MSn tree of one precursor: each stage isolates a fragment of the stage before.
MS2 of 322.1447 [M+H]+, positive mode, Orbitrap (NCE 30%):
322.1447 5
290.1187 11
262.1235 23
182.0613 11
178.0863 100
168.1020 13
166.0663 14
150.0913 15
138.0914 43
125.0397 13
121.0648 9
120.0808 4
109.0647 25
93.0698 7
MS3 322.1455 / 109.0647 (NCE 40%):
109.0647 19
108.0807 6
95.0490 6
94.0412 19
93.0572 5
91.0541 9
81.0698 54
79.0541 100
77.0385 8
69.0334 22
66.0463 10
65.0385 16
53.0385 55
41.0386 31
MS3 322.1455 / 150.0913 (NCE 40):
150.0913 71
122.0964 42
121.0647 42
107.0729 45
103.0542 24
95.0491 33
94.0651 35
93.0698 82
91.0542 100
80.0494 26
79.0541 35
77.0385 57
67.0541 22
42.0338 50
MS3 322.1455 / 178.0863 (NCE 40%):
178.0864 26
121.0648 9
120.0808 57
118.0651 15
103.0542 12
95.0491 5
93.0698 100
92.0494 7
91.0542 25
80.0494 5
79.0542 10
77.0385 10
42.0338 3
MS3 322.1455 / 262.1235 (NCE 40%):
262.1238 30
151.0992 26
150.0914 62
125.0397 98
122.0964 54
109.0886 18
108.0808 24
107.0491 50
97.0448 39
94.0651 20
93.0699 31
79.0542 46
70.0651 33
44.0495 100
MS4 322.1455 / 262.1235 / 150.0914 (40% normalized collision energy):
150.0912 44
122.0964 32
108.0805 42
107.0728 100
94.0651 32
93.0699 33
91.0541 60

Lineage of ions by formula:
C17H21FNO4+, minus C10H12FNO3 gives C7H9O+
C17H21FNO4+, minus C8H9FO3 gives C9H12NO+
C17H21FNO4+, minus C7H9FO2 gives C10H12NO2+
C17H21FNO4+, minus C2H4O2 gives C15H17FNO2+, minus C6H5FO gives C9H12NO+
Question: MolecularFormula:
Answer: C17H20FNO4
Question: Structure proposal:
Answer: COC(=O)C1CC12CCN(C(=O)COc1ccc(F)cc1)CC2
